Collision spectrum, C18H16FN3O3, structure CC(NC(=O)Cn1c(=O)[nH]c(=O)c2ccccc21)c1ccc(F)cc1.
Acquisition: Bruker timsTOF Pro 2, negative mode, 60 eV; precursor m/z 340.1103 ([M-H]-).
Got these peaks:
77.040=34 = C6H5- / 102.035=11 = C7H4N- / 104.051=7 / 131.039=7 / 132.044=8 = C8H6NO- / 142.049=8 / 145.040=91 = C8H5N2O- / 147.056=22 = C8H7N2O- / 157.041=10 = C9H5N2O- / 161.035=100 = C8H5N2O2- / 199.038=7
